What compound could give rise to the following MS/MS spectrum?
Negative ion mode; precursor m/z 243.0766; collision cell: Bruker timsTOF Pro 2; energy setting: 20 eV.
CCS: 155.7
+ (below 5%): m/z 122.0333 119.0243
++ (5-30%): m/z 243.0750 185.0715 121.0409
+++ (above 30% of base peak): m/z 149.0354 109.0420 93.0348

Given [M-H]-, one obtains M = 243.0766 + 1.0073 = 244.0839 Da.
Elemental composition C13H12N2O3 (-3.8 ppm, RDBE 9), picked from 19 formulas within 10 ppm.
MS2 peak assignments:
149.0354 C7H5N2O2-, loss of C6H6O
121.0409 C6H5N2O-, loss of C7H6O2
109.0420 C5H5N2O-, loss of C8H6O2
93.0348 C6H5O-, loss of C7H6N2O2
Substructures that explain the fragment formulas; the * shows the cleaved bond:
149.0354 *CC(=O)Nc1cccnc1O
121.0409 *C(=O)Nc1cccnc1*
109.0420 *Nc1cccnc1O
93.0348 *Oc1ccccc1
Annotated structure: N-(2-hydroxypyridin-3-yl)-2-phenoxyacetamide (C13H12N2O3), O=C(COc1ccccc1)Nc1cccnc1O
